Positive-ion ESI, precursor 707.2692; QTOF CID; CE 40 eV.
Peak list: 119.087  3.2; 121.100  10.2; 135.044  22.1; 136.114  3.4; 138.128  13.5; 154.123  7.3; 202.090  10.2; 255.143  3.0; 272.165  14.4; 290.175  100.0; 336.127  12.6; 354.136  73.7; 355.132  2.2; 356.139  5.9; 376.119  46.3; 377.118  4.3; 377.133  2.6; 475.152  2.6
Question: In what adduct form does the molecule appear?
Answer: [2M+H]+
Question: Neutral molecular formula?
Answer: C17H23NO5S
Question: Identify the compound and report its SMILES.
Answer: O=S(=O)(Cc1cccc(C(=O)O)c1)NCC1CCC2(CCCC2)O1
